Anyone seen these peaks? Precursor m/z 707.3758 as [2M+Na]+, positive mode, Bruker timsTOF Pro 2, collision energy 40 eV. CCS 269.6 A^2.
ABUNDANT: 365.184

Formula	C20H26N2O3
